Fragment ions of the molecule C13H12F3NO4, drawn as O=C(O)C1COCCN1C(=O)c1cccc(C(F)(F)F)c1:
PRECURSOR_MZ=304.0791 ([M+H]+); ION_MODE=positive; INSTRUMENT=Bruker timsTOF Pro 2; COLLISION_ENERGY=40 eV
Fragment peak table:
abundant [>30%]: [145.0256 173.0215]
less abundant [5-30%]: [86.0601]
CCS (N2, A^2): 160.5
